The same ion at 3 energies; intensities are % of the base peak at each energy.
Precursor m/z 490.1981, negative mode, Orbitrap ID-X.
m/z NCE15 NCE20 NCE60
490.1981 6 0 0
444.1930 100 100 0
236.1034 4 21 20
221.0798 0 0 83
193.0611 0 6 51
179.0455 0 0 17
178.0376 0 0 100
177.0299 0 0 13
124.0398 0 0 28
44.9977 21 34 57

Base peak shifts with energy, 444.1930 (C26H26N3O4-) first, then 178.0376 (C8H6N2O3-) at the top of the ramp.
Adduct: [M+HCOO]-
Formula: C26H27N3O4
Smiles: COc1cn2c(cc1=O)C(=O)N(CCNC(=O)CC(c1ccccc1)c1ccccc1)CC2
